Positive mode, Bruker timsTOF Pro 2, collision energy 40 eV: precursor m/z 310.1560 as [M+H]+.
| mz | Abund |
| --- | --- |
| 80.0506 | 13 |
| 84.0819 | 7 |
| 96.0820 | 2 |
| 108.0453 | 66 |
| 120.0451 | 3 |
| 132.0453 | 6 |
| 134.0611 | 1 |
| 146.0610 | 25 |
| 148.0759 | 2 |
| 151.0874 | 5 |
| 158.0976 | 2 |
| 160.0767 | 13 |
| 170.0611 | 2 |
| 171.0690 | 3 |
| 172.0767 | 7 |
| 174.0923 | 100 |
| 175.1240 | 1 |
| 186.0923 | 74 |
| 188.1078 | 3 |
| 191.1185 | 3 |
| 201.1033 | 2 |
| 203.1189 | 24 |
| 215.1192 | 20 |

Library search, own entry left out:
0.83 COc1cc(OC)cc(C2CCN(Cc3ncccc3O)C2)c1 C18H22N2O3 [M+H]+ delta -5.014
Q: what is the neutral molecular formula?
C18H19N3O2
Which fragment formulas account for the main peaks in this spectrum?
186.0923 C12H12NO+, 174.0923 C11H12NO+, 108.0453 C6H6NO+
Loss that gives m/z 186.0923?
C6H8N2O
What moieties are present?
tertiary amine, benzene ring, pyridine, piperidine
Suggested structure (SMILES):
C1(c2nc3ccccc3o2)CCCN(Cc2ncccc2O)C1
What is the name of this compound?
2-{[3-(1,3-benzoxazol-2-yl)piperidin-1-yl]methyl}pyridin-3-ol
